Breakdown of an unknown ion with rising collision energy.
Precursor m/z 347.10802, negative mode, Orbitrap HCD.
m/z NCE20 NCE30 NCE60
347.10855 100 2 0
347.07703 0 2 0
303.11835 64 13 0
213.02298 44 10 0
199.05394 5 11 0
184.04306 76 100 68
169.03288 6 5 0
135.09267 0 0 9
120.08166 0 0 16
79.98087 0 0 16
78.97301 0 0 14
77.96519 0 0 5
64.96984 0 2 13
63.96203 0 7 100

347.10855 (C17H19N2O4S-) is most intense at low collision energy but is overtaken by 63.96203 (O2S-) at high collision energy.
{"adduct": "[M-H]-", "fragments": "303.11835 C16H19N2O2S-, 213.02298 C9H9O4S-, 199.05394 C8H11N2O2S-, 184.04306 C8H10NO2S-, 120.08166 C8H10N-, 79.98087 H2NO2S-, 78.97301 HNO2S-, 64.96984 HO2S-", "formula": "C17H20N2O4S", "smiles": "CCc1cccnc1CNS(=O)(=O)c1cc(C(=O)O)cc(C)c1C"}
